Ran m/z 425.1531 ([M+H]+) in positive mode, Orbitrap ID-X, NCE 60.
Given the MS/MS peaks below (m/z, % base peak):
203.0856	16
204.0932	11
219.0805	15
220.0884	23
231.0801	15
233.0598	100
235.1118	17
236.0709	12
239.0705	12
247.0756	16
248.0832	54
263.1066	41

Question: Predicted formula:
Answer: C23H24N2O4S
Question: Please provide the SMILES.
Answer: CCCC1=C(C(=O)OCC)C(c2c(OC)ccc3ccccc23)N2C(=O)CSC2=N1
Question: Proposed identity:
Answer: ETHYL 5-(2-METHOXYNAPHTHALEN-1-YL)-3-OXO-7-PROPYL-2H,3H,5H-[1,3]THIAZOLO[3,2-A]PYRIMIDINE-6-CARBOXYLATE
